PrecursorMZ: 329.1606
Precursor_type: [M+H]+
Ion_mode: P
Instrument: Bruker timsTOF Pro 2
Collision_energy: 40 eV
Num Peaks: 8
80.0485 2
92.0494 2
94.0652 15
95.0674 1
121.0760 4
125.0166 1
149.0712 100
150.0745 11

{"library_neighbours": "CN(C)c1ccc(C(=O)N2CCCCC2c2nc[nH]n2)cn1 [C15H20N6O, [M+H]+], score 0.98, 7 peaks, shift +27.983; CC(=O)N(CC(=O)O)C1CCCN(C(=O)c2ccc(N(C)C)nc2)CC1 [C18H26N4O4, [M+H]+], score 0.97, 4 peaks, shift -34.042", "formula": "C17H20N4O3", "fragments": "149.0712 C8H9N2O+; 121.0760 C7H9N2+; 94.0652 C6H8N+", "groups": "amide; methoxy; benzene ring; pyridine", "smiles": "COc1ccc(NC(C)=O)c(NC(=O)c2ccc(N(C)C)nc2)c1", "name": "6-(dimethylamino)-N-(2-acetamido-5-methoxyphenyl)pyridine-3-carboxamide"}
